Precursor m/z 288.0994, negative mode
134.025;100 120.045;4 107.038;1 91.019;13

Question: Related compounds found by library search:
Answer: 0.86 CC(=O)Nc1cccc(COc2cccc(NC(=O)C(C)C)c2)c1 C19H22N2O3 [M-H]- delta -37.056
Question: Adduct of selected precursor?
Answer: [M-H]-
Question: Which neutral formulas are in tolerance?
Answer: C14H21ClFNS (-0.2 ppm), C14H15N3O4 (+1.5 ppm), C15H11N7 (-3.2 ppm); 33 CHNOPSFCl formulas within 10 ppm
Question: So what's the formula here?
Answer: C14H15N3O4
Question: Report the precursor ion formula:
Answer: C14H14N3O4-
Question: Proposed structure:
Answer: COC(=O)COc1cccc(NC(=O)Cn2cccn2)c1
Question: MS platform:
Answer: Bruker timsTOF Pro 2
Question: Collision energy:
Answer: 60 eV
Question: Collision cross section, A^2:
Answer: 170.1
